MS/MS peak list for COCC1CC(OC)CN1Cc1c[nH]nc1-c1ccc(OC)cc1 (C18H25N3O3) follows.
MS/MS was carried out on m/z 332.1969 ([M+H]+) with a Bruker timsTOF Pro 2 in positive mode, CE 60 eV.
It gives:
Product m/z	intensity	Annotation
172.0636	84	C10H8N2O+
170.0612	55	C11H8NO+
160.0762	59
145.0529	77
144.0685	81	C9H8N2+
133.0655	54
117.0581	100
82.0654	58	C5H8N+
CCS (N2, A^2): 175.1
